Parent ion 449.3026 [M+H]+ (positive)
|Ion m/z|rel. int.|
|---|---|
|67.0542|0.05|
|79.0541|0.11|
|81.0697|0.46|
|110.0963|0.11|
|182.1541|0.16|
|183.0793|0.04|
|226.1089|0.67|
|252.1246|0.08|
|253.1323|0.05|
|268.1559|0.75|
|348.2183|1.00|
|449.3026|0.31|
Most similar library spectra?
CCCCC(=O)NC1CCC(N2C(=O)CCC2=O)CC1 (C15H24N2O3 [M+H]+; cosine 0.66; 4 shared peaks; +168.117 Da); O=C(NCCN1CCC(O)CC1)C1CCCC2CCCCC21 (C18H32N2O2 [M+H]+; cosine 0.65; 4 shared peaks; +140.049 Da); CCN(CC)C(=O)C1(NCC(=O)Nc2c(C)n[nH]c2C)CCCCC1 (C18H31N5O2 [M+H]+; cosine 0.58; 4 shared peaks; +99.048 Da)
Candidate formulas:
C28H39F3O (+0.1 ppm), C26H36N6O (+0.6 ppm), C20H38F2N6O3 (-4.5 ppm); 29 CHNOPSFCl formulas within 5 ppm
What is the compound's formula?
C26H36N6O
Can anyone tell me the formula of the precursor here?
C26H37N6O+
Structure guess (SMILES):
CC(C)c1c2cc(-c3ccnc(NC4CCC(NC5CCOCC5)CC4)n3)ccc2nn1C
Instrument:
Orbitrap ID-X, MSn scans merged into one pseudo-MS2
CE:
stepped or merged NCE 20/30/40/60
